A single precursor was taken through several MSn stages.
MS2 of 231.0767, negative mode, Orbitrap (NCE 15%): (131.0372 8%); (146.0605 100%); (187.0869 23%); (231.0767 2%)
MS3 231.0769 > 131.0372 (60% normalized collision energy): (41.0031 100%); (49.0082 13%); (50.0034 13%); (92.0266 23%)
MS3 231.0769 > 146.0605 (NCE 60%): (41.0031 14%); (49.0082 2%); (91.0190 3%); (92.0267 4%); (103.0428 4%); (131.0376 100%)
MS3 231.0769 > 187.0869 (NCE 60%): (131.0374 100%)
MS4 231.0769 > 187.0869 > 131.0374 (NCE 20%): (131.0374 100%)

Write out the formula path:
C12H11N2O3- -(CO2)-> C11H11N2O-
- Which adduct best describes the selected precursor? [M-H]-
- What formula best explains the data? C12H12N2O3
- Please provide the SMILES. c1(C)cc(C(=O)O)nn1-c1ccc(OC)cc1
